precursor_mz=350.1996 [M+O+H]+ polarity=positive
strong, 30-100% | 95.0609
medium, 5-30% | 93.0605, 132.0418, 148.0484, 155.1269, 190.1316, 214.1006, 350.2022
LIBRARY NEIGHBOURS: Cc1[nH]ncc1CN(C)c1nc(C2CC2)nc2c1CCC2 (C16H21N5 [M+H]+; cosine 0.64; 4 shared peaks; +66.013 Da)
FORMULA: C17H24FN5O
FRAGMENTS: 132.0418 C8H6NO+, 95.0609 C5H7N2+
GROUPS: amide, tertiary amine, pyrrolidine, pyrazole
SMILES: CCc1[nH]ccc1C(=O)NCC1CC(F)CN1Cc1cnn(C)c1
INSTRUMENT: Bruker timsTOF Pro 2
COLLISION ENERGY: stepped 20/40/60 eV
CCS: 184.0
